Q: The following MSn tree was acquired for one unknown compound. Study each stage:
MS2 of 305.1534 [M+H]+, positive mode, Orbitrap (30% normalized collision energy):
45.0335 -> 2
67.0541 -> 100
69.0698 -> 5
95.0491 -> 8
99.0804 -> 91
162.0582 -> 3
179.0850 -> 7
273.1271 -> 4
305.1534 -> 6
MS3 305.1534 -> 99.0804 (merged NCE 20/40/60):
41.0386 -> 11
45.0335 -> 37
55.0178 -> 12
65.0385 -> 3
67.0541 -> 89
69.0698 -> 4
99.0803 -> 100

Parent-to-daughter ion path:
C13H25N2O4S+ -(C7H14N2O3S)-> C6H11O+
Question: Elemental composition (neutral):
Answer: C13H24N2O4S
Question: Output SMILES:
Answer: COCC1(C(=O)N2CC(C)C(CS(N)(=O)=O)C2)CCC1
Question: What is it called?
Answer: rac-[(3R,4R)-1-[1-(methoxymethyl)cyclobutanecarbonyl]-4-methylpyrrolidin-3-yl]methanesulfonamide
